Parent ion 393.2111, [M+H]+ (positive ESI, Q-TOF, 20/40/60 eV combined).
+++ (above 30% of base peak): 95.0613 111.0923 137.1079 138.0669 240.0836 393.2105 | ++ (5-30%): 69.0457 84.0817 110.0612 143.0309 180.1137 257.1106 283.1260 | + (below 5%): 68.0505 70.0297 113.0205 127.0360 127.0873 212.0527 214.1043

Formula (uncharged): C20H26F2N4O2. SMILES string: CC(NC(=O)N1CCC(Oc2ccc(F)cc2F)CC1)c1cnn(C(C)C)c1.
